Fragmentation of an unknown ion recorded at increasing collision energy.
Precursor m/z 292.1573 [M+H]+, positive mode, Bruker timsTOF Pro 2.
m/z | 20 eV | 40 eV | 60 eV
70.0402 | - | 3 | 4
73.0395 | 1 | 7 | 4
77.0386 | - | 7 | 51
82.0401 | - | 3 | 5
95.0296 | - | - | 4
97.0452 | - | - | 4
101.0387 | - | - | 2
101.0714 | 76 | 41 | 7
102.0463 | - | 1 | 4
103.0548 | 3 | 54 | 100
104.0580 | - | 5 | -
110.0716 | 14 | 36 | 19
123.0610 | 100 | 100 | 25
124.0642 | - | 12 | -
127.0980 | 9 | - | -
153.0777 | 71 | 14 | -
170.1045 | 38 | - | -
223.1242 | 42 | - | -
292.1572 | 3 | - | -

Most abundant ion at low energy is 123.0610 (C8H8F+); at high energy it is 103.0548 (C8H7+).
- Peak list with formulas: 223.1242 C12H16FN2O+; 170.1045 C6H12N5O+; 153.0777 C6H9N4O+; 123.0610 C8H8F+; 110.0716 C5H8N3+; 103.0548 C8H7+; 101.0714 C4H9N2O+; 77.0386 C6H5+
- Best-fit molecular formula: C14H18FN5O
- Canonical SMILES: CC(NC(=O)NCCCn1cncn1)c1ccc(F)cc1
